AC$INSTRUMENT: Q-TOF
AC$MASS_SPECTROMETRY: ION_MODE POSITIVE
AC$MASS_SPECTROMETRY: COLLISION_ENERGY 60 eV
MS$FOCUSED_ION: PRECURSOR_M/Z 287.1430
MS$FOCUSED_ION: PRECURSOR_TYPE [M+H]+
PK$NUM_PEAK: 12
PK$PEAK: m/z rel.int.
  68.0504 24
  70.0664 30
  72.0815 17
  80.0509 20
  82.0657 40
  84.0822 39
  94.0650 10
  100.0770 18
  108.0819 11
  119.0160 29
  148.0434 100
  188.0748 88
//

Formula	C13H22N2O3S
Smiles	O=C(CN(CC=C)C1CCS(=O)(=O)C1)N1CCCC1
